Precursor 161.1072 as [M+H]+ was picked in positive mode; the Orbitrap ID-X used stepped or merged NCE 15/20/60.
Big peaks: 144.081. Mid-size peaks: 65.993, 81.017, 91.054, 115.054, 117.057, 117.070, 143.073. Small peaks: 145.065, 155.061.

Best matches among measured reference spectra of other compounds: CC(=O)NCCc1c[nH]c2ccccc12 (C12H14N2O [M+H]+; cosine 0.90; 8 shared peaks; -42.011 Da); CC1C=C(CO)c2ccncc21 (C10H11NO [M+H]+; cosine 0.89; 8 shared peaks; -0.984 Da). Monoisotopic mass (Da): 160.1000. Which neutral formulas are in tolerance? C10H12N2 (-0.8 ppm). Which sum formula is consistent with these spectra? C10H12N2. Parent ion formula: C10H13N2+. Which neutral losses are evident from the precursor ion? H3N (ammonia) to 144.081. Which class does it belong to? Organoheterocyclic compounds > Indoles and derivatives > Tryptamines and derivatives. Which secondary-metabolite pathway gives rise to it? Alkaloids / Tryptophan alkaloids / Simple indole alkaloids. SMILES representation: NCCc1c[nH]c2ccccc12. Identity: tryptamine. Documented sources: Catharanthus roseus, Tabernaemontana divaricata, Rauvolfia serpentina, Nitraria schoberi and 15 more.
